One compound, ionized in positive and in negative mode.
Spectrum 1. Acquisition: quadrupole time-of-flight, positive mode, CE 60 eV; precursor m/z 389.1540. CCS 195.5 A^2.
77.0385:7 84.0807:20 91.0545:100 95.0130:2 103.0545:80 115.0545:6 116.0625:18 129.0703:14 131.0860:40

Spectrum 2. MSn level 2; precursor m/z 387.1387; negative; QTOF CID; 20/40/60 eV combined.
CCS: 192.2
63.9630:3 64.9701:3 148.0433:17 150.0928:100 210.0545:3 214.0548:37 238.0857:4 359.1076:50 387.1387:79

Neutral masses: 388.1467 from 389.1540 as [M+H]+; 388.1460 from 387.1387 as [M-H]-.
1. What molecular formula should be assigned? C20H24N2O4S
2. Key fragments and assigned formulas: from the [M-H]- precursor, 359.1076 C18H19N2O4S-, 238.0857 C15H12NO2-, 214.0548 C9H12NO3S-, 210.0545 C13H8NO2-, 148.0433 C5H10NO2S-
3. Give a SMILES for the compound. O=C(NC1(c2ccccc2)CCC1)c1ccc(S(=O)(=O)N2CCCCC2)o1
